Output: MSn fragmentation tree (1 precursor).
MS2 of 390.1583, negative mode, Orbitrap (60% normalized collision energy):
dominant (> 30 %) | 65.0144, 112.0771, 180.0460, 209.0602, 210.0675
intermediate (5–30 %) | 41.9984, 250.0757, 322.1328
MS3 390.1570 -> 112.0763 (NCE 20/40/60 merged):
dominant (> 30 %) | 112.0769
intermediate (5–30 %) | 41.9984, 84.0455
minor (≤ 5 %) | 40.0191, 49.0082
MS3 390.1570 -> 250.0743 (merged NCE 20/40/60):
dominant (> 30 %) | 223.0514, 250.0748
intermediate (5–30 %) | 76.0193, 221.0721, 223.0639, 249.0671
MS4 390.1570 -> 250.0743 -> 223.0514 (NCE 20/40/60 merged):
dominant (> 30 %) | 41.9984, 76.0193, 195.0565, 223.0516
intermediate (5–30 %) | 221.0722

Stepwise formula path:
C21H20N5O3- -(C15H10N4O2)-> C6H10NO-
C21H20N5O3- -(C8H12O2)-> C13H8N5O- -(C2H3)-> C11H5N5O-
- Ion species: [M-H]-
- Which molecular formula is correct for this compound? C21H21N5O3
- Proposed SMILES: O=C(c1cc2nc(-c3ccccc3)cc(=O)n2[nH]1)N1CCN(C(=O)C2CC2)CC1
- Title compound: 2-(4-cyclopropanecarbonylpiperazine-1-carbonyl)-5-phenyl-4H,7H-pyrazolo[1,5-a]pyrimidin-7-one
